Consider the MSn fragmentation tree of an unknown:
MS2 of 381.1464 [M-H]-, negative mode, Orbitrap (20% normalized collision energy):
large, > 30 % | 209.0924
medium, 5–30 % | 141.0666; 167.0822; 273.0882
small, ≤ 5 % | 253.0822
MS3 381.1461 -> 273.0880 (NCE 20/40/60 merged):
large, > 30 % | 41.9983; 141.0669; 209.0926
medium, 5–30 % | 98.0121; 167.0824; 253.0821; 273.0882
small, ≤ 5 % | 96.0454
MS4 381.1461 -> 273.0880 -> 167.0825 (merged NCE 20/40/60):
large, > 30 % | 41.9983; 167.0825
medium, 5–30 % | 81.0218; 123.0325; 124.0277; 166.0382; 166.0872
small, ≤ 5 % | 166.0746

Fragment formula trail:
C18H22FN2O6- -(C4H9FO2)-> C14H13N2O4- -(C6H2O2)-> C8H11N2O2-
Predicted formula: C18H23FN2O6
Inferred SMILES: CC(C)C(NC(=O)OCc1ccccc1)C(=O)NC(CC(=O)O)C(=O)CF
